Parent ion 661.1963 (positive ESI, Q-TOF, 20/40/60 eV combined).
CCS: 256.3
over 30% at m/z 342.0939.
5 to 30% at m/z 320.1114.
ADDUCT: [2M+Na]+
FORMULA: C17H18FNO2S
PRECURSOR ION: C34H36F2N2NaO4S2+
